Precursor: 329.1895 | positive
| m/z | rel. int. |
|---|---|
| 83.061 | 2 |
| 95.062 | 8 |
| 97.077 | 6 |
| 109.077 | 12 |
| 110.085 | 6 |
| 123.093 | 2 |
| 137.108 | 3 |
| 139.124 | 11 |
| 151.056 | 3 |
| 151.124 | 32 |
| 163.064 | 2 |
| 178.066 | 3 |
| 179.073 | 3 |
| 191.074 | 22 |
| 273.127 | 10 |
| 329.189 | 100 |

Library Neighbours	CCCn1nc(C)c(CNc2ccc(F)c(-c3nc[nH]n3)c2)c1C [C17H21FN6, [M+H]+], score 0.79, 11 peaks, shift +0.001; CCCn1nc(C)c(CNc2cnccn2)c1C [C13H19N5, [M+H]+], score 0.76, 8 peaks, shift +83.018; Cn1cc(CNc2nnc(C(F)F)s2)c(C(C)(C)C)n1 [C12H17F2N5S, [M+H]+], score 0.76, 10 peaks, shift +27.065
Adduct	[M+H]+
Candidate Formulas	C9H28N8OS2 (-1.6 ppm), C17H21FN6 (+3.2 ppm), C13H27ClF2N4O (-5.9 ppm); 34 CHNOPSFCl formulas within 10 ppm
Formula	C17H21FN6
Fragments	273.127 C13H14FN6+, 191.074 C9H8FN4+, 179.073 C8H8FN4+, 151.124 C9H15N2+, 139.124 C8H15N2+, 137.108 C8H13N2+, 97.077 C5H9N2+, 95.062 C5H7N2+
Smiles	Cn1cc(CNc2ccc(F)c(-c3nc[nH]n3)c2)c(C(C)(C)C)n1
Name	N-[(3-tert-butyl-1-methyl-1H-pyrazol-4-yl)methyl]-4-fluoro-3-(1H-1,2,4-triazol-3-yl)aniline
Instrument	Bruker timsTOF Pro 2
Collision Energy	stepped 20/40/60 eV
Ccs	177.9
